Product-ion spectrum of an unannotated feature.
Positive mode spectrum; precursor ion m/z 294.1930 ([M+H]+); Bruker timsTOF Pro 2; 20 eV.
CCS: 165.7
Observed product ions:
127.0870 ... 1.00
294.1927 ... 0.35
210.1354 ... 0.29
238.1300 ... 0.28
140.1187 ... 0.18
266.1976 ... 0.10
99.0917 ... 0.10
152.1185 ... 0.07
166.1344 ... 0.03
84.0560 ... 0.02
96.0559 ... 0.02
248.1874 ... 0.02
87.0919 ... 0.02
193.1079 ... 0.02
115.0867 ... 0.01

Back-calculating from [M+H]+, 294.1930 - 1.0073 yields a neutral mass of 293.1857 Da.
8 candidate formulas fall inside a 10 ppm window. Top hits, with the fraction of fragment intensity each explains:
C14H23N5O2 +1.9 ppm, 98%
C11H24FN5O3 -2.0 ppm, 62%
C12H28N3O3P -3.8 ppm, 62%
In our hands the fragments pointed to C14H23N5O2: +1.9 ppm, RDBE 6.
What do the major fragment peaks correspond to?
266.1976 C13H24N5O+, loss of carbon monoxide (CO)
238.1300 C10H16N5O2+, loss of C4H8
210.1354 C9H16N5O+, loss of C5H8O
152.1185 C8H14N3+, loss of C6H10N2O2
140.1187 C7H14N3+, loss of C7H10N2O2
127.0870 C6H11N2O+, loss of C8H13N3O
99.0917 C5H11N2+, loss of C9H13N3O2
Fragment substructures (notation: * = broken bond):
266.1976 *CN(CCN*)C(C)C(=O)Nc1ccnn1C(C)CC
238.1300 *n1nccc1NC(=O)C(C)N1CCNC(=O)C1
140.1187 *Nc1ccnn1C(C)CC
127.0870 *C(C)N1CCNC(=O)C1
Assigned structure CC(C(=O)Nc1ccnn1C(C)CC)N1CCNC(=O)C1; molecular formula C14H23N5O2.
